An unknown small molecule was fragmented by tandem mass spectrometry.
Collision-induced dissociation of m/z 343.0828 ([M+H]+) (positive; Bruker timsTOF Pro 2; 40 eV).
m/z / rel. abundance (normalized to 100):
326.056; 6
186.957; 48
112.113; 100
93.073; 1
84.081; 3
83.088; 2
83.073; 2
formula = C15H20BrFN2O
smiles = CC(N)C1CCCN(C(=O)Cc2ccc(F)c(Br)c2)C1
